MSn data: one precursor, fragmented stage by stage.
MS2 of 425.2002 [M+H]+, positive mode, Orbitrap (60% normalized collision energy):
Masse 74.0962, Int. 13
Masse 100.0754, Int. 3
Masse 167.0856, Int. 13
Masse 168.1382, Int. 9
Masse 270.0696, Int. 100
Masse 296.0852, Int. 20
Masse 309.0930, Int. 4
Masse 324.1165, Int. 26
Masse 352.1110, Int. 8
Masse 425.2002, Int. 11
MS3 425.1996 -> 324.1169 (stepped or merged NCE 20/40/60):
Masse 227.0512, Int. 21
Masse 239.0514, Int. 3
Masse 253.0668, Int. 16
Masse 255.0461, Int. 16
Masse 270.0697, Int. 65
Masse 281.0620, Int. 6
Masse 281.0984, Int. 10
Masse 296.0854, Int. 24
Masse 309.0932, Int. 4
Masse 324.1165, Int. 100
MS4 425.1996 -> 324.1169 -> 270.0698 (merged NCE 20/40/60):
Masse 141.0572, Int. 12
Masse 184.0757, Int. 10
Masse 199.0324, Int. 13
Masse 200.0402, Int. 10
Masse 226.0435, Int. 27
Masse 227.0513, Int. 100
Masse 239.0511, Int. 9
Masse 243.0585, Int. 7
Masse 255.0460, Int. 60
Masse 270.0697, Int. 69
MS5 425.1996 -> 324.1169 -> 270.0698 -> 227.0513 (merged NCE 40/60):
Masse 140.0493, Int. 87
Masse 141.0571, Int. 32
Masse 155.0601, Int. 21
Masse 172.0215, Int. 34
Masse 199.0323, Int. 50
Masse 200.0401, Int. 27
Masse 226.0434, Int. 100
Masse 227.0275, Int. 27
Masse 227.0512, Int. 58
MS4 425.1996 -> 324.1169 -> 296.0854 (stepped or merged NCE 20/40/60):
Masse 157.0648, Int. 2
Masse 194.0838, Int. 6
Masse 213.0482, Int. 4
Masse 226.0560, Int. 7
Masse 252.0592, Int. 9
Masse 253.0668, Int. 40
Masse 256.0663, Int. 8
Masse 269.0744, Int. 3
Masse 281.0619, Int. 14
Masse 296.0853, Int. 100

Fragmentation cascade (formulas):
C23H29N4O2S+ -(C5H11NO)-> C18H18N3OS+ -(C4H6)-> C14H12N3OS+ -(C2H3O)-> C12H9N3S+
C23H29N4O2S+ -(C5H11NO)-> C18H18N3OS+ -(C2H4)-> C16H14N3OS+
FORMULA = C23H28N4O2S
SMILES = CCN(CC)C(=O)C1CCN(c2nc3ccc(-c4cccc(OC)c4)nc3s2)CC1
NAME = N,N-DIETHYL-1-[5-(3-METHOXYPHENYL)-[1,3]THIAZOLO[5,4-B]PYRIDIN-2-YL]PIPERIDINE-4-CARBOXAMIDE
